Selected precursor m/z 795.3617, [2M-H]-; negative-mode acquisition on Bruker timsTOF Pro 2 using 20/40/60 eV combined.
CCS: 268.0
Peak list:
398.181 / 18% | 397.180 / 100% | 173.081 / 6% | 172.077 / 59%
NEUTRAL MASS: 398.1842
PRECURSOR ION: C44H51N4O10-
FRAGMENTS: 172.077 C11H10NO-
FORMULA: C22H26N2O5
RDBE: 11
GROUPS: carboxylic acid, amide, benzene ring, pyrrolidine
SMILES: C1(CC(=O)O)CC2(CCOCC2)CN1C(=O)c1cc(-c2ccc(CC)cc2)on1
NAME: 2-{2-[5-(4-ethylphenyl)-1,2-oxazole-3-carbonyl]-8-oxa-2-azaspiro[4.5]decan-3-yl}acetic acid
